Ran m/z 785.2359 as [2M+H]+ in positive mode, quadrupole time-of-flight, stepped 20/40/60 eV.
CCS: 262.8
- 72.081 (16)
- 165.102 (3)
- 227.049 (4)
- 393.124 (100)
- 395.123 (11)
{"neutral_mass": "392.1154", "formula": "C17H20N4O5S", "rdbe": "10", "smiles": "CCc1ccc(NS(=O)(=O)c2c[nH]c(C(=O)N3CCCC3)c2)cc1[N+](=O)[O-]"}
